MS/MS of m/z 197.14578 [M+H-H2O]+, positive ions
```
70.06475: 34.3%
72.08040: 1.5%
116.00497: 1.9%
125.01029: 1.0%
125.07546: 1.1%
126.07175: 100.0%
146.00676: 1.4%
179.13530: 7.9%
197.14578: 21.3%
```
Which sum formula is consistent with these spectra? C9H19BN2O3. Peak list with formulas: 179.13530 C9H16BN2O+, 126.07175 C5H9BNO2+, 70.06475 C4H8N+. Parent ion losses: H2O (water) to 179.13530. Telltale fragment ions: 70.06475 = pyrrolinium (proline/pyrrolidine immonium). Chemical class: Carboxylic acids and derivatives / Amino acids, peptides, and analogues. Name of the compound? Talabostat. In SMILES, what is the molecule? CC(C)C(N)C(=O)N1CCCC1B(O)O. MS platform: Orbitrap ID-X. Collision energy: NCE 20%.
